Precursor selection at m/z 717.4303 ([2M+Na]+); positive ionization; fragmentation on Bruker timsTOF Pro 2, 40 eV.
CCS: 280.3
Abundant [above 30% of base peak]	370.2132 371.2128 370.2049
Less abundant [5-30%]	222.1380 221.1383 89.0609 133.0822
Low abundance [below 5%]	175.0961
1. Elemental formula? C19H29N3O3
2. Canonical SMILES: Cc1nc(C(C)(C)C)[nH]c(=O)c1C(=O)N1CCC2(O)CCCCC2C1
